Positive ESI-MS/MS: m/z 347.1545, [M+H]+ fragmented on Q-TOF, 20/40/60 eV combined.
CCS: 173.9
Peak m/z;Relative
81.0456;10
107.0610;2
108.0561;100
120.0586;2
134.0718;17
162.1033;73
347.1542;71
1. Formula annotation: C17H22N4O2S
2. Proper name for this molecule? N-[2-(ethanesulfonyl)phenyl]-1-(pyridazin-3-yl)piperidin-4-amine
3. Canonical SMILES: CCS(=O)(=O)c1ccccc1NC1CCN(c2cccnn2)CC1
